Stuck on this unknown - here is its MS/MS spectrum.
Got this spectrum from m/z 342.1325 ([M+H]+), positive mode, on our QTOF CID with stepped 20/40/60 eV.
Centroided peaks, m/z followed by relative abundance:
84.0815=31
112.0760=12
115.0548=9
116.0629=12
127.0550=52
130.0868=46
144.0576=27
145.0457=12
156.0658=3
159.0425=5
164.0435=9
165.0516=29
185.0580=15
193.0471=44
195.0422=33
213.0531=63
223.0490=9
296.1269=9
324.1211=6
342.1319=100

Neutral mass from [M+H]+: 342.1325 - 1.0073 = 341.1252 Da.
Candidates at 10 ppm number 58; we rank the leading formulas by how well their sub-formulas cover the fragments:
C17H18F3NO3 +3.9 ppm, 98%
C15H15N7O3 +4.6 ppm, 97%
C15H23N3O2S2 +6.0 ppm, 85%
Top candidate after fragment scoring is C17H18F3NO3 at +3.9 ppm with RDBE 8.
Working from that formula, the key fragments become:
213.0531 C11H8F3O+, loss of C6H11NO2
195.0422 C11H6F3+, loss of C6H13NO3
165.0516 C10H7F2+, loss of C7H12FNO3
130.0868 C6H12NO2+, loss of C11H7F3O
84.0815 C5H10N+, loss of C12H9F3O3
Explained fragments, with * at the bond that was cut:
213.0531 *C(=O)C1CC1c1ccc(C(F)(F)F)cc1
130.0868 *N1CCC(C)(C(=O)O)C1
84.0815 *N1CCC(*)(C)C1
The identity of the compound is CC1(C(=O)O)CCN(C(=O)C2CC2c2ccc(C(F)(F)F)cc2)C1, formula C17H18F3NO3.
